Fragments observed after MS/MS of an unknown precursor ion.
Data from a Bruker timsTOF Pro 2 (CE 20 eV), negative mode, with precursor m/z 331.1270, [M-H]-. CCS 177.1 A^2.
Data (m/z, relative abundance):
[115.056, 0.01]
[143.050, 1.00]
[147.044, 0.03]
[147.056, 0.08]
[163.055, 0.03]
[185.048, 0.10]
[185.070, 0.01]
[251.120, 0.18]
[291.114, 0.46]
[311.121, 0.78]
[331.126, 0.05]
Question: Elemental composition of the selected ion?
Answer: C18H17F2N2O2-
Question: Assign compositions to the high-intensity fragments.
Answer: 311.121 C18H16FN2O2-, 291.114 C18H15N2O2-, 185.048 C11H7NO2-, 147.056 C8H7N2O-, 143.050 C10H7O-
Question: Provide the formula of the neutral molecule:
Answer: C18H18F2N2O2
Question: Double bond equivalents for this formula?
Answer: 10
Question: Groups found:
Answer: amide; benzene ring; pyridine
Question: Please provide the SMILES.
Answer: CC(NC(=O)C1Cc2ccccc2OC1C(F)F)c1cccnc1
Question: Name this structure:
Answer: (2RS,3RS)-2-(difluoromethyl)-N-[(1S)-1-(pyridin-3-yl)ethyl]-3,4-dihydro-2H-1-benzopyran-3-carboxamide
